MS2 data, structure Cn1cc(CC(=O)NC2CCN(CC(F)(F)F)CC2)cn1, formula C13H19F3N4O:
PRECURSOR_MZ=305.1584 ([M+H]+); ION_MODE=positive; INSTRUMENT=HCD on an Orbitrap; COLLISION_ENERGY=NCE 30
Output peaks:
weak, ≤ 5 % | 55.0542, 56.0494, 112.0367, 140.0817, 164.0682, 192.1133
medium, 5–30 % | 95.0603, 123.0552, 183.1104, 206.1289, 305.1586
strong, > 30 % | 166.0838
